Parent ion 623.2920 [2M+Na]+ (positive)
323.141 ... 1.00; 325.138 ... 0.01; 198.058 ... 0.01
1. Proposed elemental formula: C14H24N2O3S
2. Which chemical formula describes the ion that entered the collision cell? C28H48N4NaO6S2+
3. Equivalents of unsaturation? 4
4. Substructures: sulfone; urea; pyrrolidine
5. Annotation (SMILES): CC1(C)CC(NC(=O)N2CC3CS(=O)(=O)CC3(C)C2)C1
6. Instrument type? Bruker timsTOF Pro 2
7. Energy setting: 60 eV
8. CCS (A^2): 244.9
